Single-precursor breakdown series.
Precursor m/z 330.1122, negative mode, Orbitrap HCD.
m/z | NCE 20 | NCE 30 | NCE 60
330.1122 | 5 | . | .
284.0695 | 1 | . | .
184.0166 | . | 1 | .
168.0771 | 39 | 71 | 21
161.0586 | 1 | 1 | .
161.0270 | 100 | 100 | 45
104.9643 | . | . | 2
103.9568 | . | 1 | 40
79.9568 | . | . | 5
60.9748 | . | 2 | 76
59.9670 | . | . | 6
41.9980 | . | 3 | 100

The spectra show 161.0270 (C6H9O3S-) as the strongest signal at low energy, with 41.9980 (CNO-) taking its place at high energy.
The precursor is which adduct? [M-H]-. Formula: C13H21N3O5S. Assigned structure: CC(C)(C)S(=O)(=O)CC(=O)N1CCCC(c2n[nH]c(=O)o2)C1.
